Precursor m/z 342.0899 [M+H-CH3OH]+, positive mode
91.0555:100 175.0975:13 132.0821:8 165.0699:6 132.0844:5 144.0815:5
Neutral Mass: 373.1096
Candidate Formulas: C18H19N3O4S (-2.1 ppm), C9H18F3N9S2 (+2.6 ppm), C9H19F4N3O8 (-5.3 ppm), C14H29ClNO2PS2 (+6.0 ppm); 115 CHNOPSFCl formulas within 10 ppm
Formula: C18H19N3O4S
Fragments: 175.0975 C11H13NO+, 144.0815 C10H10N+, 132.0821 C9H10N+, 91.0555 C7H7+
Diagnostic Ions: 91.0555 = benzyl/tropylium
Smiles: COCCN(Cc1ccccc1)C(=O)Cn1nc(-c2cccs2)oc1=O
Instrument: Bruker timsTOF Pro 2
Collision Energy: 40 eV
Ccs: 178.2
